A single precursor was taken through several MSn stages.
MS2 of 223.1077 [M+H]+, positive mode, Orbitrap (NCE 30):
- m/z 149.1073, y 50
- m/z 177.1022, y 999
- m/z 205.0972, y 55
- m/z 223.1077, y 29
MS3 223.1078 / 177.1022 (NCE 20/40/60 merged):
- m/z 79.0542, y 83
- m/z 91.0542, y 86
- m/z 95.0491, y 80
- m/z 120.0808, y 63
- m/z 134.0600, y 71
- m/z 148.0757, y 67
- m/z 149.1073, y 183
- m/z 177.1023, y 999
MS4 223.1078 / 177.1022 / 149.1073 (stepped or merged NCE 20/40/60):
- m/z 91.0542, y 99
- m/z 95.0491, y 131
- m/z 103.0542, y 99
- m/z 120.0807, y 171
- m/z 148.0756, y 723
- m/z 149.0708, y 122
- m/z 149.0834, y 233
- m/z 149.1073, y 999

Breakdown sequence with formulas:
C11H15N2O3+, minus CH2O2 gives C10H13N2O+, minus CO gives C9H13N2+
{"formula": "C11H14N2O3", "smiles": "O=C(O)Cn1nc2c(cc1=O)CCCCC2"}
